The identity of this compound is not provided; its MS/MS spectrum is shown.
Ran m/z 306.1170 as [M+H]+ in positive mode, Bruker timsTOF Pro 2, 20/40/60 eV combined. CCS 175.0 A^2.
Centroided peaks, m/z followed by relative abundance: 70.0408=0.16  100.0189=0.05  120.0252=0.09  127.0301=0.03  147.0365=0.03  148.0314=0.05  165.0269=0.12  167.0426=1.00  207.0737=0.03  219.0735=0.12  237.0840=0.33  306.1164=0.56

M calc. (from [M+H]+): 306.1170 - 1.0073 = 305.1097 Da
For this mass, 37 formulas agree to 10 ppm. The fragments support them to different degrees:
C13H20FNO4S +0.1 ppm, 90%
C14H13F2N5O +3.0 ppm, 100%
C7H21FN5O3PS +3.4 ppm, 89%
C12H19NO8 -4.4 ppm, 87%
C9H16FN7O2S +8.9 ppm, 92%
Top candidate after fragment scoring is C14H13F2N5O at +3.0 ppm with RDBE 10.
Fragment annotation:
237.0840 C12H11F2N2O+, loss of C2H3N3
219.0735 C12H9F2N2+, loss of C2H5N3O
207.0737 C11H9F2N2+, loss of C3H5N3O
167.0426 C8H5F2N2+, loss of C6H9N3O
165.0269 C8H3F2N2+, loss of C6H11N3O
70.0408 C2H4N3+, loss of C12H10F2N2O
Suggested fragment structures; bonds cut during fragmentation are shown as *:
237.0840 *CC1(O)CCN(c2c(F)cc(C#N)cc2F)C1
219.0735 *CC1(*)CCN(c2c(F)cc(C#N)cc2F)C1
207.0737 *C1(*)CCN(c2c(F)cc(C#N)cc2F)C1
70.0408 *n1ccnn1
It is 3,5-difluoro-4-{3-hydroxy-3-[(1H-1,2,3-triazol-1-yl)methyl]pyrrolidin-1-yl}benzonitrile, C14H13F2N5O; SMILES string N#Cc1cc(F)c(N2CCC(O)(Cn3ccnn3)C2)c(F)c1.
